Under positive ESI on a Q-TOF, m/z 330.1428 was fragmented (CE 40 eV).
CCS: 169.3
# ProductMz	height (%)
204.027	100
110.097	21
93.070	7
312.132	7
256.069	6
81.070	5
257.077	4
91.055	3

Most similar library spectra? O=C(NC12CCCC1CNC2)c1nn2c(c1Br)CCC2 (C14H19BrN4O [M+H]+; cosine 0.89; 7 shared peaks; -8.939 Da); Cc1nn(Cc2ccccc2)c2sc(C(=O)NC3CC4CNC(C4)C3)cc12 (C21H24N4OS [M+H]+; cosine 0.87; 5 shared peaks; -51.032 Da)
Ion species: [M+H]+
Which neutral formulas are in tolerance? C8H18F3N9S (-0.8 ppm), C15H18F3N3O2 (+1.3 ppm), C13H15N9O2 (+2.0 ppm), C12H19N5O6 (+6.0 ppm); 48 CHNOPSFCl formulas within 10 ppm
Candidate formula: C15H18F3N3O2
What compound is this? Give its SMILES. NC12CCCC1CN(C(=O)c1cccn(CC(F)(F)F)c1=O)C2
Molecule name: 3-{3a-amino-octahydrocyclopenta[c]pyrrole-2-carbonyl}-1-(2,2,2-trifluoroethyl)-1,2-dihydropyridin-2-one
